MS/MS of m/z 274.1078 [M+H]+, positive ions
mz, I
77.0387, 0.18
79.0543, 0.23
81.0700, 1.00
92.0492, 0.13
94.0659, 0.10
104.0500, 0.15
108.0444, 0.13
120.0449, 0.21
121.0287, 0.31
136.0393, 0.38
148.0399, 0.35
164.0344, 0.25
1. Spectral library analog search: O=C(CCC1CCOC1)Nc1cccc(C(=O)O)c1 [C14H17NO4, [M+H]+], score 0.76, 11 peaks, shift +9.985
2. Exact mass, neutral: 273.1001
3. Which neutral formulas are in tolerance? C15H15NO4 (+1.5 ppm), C10H18F3NO2S (-1.9 ppm), C9H21Cl2N3O2 (-2.0 ppm), C8H20FN3O2S2 (+8.9 ppm), C9H20ClNO6 (+9.6 ppm); 23 CHNOPSFCl formulas within 10 ppm
4. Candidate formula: C15H15NO4
5. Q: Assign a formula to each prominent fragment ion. 164.0344 C8H6NO3+, 148.0399 C8H6NO2+, 136.0393 C7H6NO2+, 121.0287 C7H5O2+, 120.0449 C7H6NO+, 81.0700 C6H9+, 79.0543 C6H7+, 77.0387 C6H5+
6. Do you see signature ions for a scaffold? 77.0387 = phenyl
7. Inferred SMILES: O=C(O)c1ccc(N2C(=O)C3CCCCC3C2=O)cc1
8. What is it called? 4-(1,3-dioxo-octahydro-1H-isoindol-2-yl)benzoic acid
9. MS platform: Bruker timsTOF Pro 2
10. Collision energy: 40 eV
11. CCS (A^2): 163.3
